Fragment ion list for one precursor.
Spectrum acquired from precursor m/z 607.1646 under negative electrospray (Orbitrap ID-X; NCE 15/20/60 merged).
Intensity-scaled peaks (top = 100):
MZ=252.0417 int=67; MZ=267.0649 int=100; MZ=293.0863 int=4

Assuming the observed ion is [M+HCOO]-, M is 607.1646 - 44.9982 = 562.1664 Da.
The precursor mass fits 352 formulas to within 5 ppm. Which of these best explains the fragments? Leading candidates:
C29H24F2N4O6 0.0 ppm, 100%
C25H20F6N8O -0.1 ppm, 100%
C25H29F3O11 +0.4 ppm, 100%
C31H30O8S +0.5 ppm, 100%
C27H30O13 -4.0 ppm, 100%
Fragment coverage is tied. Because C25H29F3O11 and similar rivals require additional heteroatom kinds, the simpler C27H30O13 is chosen (-4.0 ppm; RDBE 13).
Peak-by-peak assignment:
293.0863 C11H17O9-, loss of C17H14O6
267.0649 C16H11O4-, loss of C12H20O11
252.0417 C15H8O4-, loss of C13H23O11
Pieces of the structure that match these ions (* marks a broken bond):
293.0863 *C1OC(CO)C(O)C(O)C1OC1OCC(O)(CO)C1O
267.0649 *Oc1ccc2c(=O)c(-c3ccc(OC)cc3)coc2c1
252.0417 *Oc1ccc(-c2coc3cc(O*)ccc3c2=O)cc1
We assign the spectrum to Glycyroside, formula C27H30O13, SMILES COc1ccc(-c2coc3cc(OC4OC(CO)C(O)C(O)C4OC4OCC(O)(CO)C4O)ccc3c2=O)cc1.
Assign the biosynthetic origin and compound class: Shikimates and Phenylpropanoids; Isoflavonoids
Which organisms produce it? Spatholobus suberectus, Glycyrrhiza uralensis
